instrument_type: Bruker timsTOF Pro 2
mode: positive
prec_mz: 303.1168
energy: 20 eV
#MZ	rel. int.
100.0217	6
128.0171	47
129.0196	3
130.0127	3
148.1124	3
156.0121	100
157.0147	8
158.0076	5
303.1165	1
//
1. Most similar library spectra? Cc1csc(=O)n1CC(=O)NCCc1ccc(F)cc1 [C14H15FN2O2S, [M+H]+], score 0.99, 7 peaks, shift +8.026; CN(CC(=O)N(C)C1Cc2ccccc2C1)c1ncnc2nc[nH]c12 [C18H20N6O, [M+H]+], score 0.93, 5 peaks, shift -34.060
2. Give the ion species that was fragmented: [M+H]+
3. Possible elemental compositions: C16H15F5 (+0.4 ppm), C13H19FN2O3S (-1.7 ppm), C16H18N2O2S (+2.1 ppm); 49 CHNOPSFCl formulas within 10 ppm
4. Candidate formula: C16H18N2O2S
5. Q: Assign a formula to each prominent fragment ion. 156.0121 C6H6NO2S+, 128.0171 C5H6NOS+, 100.0217 C4H6NS+
6. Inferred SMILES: Cc1ccc2c(c1)CCCN2C(=O)Cn1c(C)csc1=O
7. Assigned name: 4-methyl-3-[2-(6-methyl-1,2,3,4-tetrahydroquinolin-1-yl)-2-oxoethyl]-2,3-dihydro-1,3-thiazol-2-one
